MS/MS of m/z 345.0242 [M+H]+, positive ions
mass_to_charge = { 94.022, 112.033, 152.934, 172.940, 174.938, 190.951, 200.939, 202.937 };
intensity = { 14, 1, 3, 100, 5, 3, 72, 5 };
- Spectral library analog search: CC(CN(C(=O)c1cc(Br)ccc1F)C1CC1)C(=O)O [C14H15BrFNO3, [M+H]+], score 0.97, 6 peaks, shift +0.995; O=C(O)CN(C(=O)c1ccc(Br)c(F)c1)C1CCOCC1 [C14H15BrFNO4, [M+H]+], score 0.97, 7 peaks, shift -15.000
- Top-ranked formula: C13H14BrFN2O3
- Structure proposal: C(=O)(c1ccc(Br)c(F)c1)N1CCCC(O)(C(N)=O)C1
- Common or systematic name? 1-(4-bromo-3-fluorobenzoyl)-3-hydroxypiperidine-3-carboxamide
- Instrument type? Bruker timsTOF Pro 2
- Which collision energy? 60 eV
- Collision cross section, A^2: 166.5
